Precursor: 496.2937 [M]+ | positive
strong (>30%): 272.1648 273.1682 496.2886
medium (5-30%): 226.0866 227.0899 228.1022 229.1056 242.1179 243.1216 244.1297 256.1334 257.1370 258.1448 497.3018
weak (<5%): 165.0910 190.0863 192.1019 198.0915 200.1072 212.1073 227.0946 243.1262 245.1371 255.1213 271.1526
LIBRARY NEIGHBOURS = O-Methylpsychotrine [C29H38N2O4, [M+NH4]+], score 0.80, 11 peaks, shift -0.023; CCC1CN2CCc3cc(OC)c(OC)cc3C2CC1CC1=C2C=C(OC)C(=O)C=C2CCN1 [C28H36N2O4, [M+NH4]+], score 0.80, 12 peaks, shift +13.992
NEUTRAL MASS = 496.2937
FORMULA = C29H40N2O5
FRAGMENTS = 272.1648 C17H22NO2+, 256.1334 C16H18NO2+, 242.1179 C15H16NO2+, 228.1022 C14H14NO2+, 165.0910 C10H13O2+
GROUPS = methoxy; secondary amine; benzene ring; piperidine
NAME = challenge-213
SMILES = c1(OC)cc2c(cc1OC)C(CC1CC3c4cc(OC)c(OC)cc4CC[N+]3([O-])CC1CC)NCC2
INSTRUMENT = Orbitrap ID-X, MSn scans merged into one pseudo-MS2
COLLISION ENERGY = stepped or merged NCE 20/30/40/60
